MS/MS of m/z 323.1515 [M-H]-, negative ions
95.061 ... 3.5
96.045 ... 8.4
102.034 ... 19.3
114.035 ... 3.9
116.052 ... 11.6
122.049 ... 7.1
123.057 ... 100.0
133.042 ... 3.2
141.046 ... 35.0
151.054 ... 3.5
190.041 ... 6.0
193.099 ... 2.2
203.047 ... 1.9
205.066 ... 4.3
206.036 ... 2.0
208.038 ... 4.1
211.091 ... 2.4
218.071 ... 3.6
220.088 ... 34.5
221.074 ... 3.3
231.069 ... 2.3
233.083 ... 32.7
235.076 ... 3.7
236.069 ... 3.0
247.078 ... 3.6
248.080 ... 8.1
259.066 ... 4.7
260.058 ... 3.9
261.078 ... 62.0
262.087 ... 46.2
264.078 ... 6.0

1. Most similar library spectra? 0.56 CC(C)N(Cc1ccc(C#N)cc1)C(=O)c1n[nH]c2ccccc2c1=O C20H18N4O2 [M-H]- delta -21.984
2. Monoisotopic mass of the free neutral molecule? 324.1586
3. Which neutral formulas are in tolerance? C18H20N4O2 (+0.5 ppm), C11H25FN6S2 (+6.7 ppm), C14H26ClFN2O3 (-8.7 ppm); 33 CHNOPSFCl formulas within 10 ppm
4. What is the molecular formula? C18H20N4O2
5. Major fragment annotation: 261.078 C15H9N4O-, 233.083 C14H9N4-, 220.088 C14H10N3-, 141.046 C9H5N2-, 123.057 C6H7N2O-, 116.052 C8H6N-, 102.034 C7H4N-, 96.045 C5H6NO-
6. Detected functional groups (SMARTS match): amide, nitrile, benzene ring
7. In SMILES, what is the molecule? [nH]1c(C)c(C)nc(C(=O)N(CCC)Cc2ccc(C#N)cc2)c1=O
8. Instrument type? Bruker timsTOF Pro 2
9. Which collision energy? 60 eV
10. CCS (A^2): 184.2
